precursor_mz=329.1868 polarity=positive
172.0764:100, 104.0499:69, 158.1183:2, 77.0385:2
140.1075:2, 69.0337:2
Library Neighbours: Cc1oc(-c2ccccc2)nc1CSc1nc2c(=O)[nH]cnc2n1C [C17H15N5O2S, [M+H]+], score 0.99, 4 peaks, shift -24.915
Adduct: [M+H]+
Candidate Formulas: C17H29O4P (-2.5 ppm), C19H24N2O3 (+2.5 ppm), C15H28F3O2P (+4.9 ppm), C13H25N6O2P (+5.7 ppm); 39 CHNOPSFCl formulas within 10 ppm
Formula: C19H24N2O3
Smiles: Cc1oc(-c2ccccc2)nc1CN1C(C)CC(C(=O)O)CC1C
Instrument: Bruker timsTOF Pro 2
Collision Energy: 40 eV
Ccs: 182.6
